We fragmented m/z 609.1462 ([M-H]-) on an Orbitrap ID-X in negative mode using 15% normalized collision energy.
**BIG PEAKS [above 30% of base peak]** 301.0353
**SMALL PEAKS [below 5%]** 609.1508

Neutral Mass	610.1534
Formula	C27H30O16
Fragments	301.0353 C15H9O7-
Smiles	CC1OC(Oc2cc(O)c3c(=O)c(O)c(-c4ccc(O)cc4)oc3c2O)C(O)C(OC2OC(CO)C(O)C(O)C2O)C1O
Name	Rhodiosin
